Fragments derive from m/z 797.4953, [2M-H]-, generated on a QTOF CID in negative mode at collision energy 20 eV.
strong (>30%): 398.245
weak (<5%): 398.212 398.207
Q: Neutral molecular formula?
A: C23H33N3O3
